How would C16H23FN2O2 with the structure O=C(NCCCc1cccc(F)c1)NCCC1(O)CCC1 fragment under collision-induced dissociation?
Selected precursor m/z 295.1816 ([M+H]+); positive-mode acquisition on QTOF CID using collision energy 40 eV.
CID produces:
abundant: 79.0552,81.0705 [C6H9+],109.0454 [C7H6F+] | less abundant: 77.0400,98.0976 [C6H12N+],135.0617 [C9H8F+],137.0767 [C9H10F+],154.1025 [C9H13FN+] | low abundance: 65.0379 [C5H5+],83.0308,163.0792 [C10H10FN+]
CCS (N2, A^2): 252.1
